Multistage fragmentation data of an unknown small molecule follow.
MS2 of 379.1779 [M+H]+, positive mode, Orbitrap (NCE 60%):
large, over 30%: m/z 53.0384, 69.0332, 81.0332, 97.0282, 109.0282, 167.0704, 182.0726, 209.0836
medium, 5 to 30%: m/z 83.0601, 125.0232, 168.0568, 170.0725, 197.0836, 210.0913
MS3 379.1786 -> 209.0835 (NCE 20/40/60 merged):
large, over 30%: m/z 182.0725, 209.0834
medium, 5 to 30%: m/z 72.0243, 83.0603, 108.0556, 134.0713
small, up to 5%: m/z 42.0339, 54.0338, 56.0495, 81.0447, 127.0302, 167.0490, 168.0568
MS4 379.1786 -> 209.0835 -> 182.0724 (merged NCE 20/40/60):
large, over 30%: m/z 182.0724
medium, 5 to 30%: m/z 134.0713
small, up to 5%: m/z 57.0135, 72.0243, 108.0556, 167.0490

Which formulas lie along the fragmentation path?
C18H24FN4O4+ -(C9H14O3)-> C9H10FN4O+ -(CHN)-> C8H9FN3O+
Predicted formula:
C18H23FN4O4
Proper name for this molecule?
5-fluoro-6-methyl-2-(4-{5-[(propan-2-yloxy)methyl]furan-2-carbonyl}piperazin-1-yl)-3,4-dihydropyrimidin-4-one
Best-matching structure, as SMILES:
Cc1nc(N2CCN(C(=O)c3ccc(COC(C)C)o3)CC2)[nH]c(=O)c1F
